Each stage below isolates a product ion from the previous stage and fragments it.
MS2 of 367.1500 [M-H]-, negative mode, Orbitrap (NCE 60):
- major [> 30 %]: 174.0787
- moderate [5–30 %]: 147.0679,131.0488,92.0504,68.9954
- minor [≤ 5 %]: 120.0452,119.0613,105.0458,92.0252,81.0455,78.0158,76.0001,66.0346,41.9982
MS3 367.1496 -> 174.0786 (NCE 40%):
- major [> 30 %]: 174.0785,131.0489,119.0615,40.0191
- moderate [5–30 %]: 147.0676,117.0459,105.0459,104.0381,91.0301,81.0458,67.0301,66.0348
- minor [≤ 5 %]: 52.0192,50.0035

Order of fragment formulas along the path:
C16H18F3N6O- -(C8H10F3NO)-> C8H8N5-
FORMULA	C16H19F3N6O
SMILES	Cn1nccc1-c1ccc(N2CCC(C(=O)NCC(F)(F)F)CC2)nn1
